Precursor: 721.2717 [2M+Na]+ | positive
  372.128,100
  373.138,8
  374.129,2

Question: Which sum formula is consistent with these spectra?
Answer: C18H18F3N3O
Question: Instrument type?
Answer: Bruker timsTOF Pro 2
Question: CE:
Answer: stepped 20/40 eV
